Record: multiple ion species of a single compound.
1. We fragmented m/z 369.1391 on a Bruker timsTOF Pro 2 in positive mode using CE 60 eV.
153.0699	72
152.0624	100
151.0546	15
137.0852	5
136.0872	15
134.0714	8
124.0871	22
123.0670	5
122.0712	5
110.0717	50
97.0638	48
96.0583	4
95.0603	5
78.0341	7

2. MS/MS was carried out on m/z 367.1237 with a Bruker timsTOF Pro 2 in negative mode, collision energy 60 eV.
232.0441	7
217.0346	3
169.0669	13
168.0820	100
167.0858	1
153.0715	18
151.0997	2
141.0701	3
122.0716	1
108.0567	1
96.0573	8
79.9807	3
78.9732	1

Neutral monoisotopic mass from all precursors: 368.1318 from 369.1391 as [M+H]+, 368.1310 from 367.1237 as [M-H]-.
Write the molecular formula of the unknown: C19H20N4O2S. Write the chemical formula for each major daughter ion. from the [M-H]- precursor, 232.0441 C12H10NO2S-; 153.0715 C12H9-; 96.0573 C4H6N3-. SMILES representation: Cc1nc2n(n1)CC(NS(=O)(=O)c1ccc(-c3ccccc3)cc1)CC2.
